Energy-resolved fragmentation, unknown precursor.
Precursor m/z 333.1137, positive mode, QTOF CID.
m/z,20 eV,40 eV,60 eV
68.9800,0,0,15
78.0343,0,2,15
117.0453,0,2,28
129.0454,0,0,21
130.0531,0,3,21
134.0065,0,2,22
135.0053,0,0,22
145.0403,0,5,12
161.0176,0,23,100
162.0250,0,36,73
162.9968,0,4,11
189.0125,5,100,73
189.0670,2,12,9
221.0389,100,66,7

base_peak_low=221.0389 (C10H9N2O2S+); base_peak_high=161.0176 (C8H5N2S+)
Which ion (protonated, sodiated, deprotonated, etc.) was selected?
[M+H]+
Annotated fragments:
221.0389 C10H9N2O2S+; 189.0670 C10H9N2O2+; 189.0125 C9H5N2OS+; 162.0250 C8H6N2S+; 161.0176 C8H5N2S+; 145.0403 C8H5N2O+; 130.0531 C8H6N2+; 129.0454 C8H5N2+
Anyone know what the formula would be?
C14H16N6O2S
SMILES:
COC(=O)c1cccn2cc(CSc3nnnn3C(C)C)nc12
